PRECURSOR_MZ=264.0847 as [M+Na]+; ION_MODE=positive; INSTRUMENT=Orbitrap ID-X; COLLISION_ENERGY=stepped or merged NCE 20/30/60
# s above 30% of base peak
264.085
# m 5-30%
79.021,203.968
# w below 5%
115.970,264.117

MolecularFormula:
C11H15NO5
Give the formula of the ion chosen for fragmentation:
C11H15NNaO5+
